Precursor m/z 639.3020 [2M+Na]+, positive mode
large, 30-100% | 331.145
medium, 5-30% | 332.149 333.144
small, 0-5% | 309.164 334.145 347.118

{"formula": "C16H24N2O2S", "instrument": "Bruker timsTOF Pro 2", "collision_energy": "20/40/60 eV combined", "ccs": "268.4"}
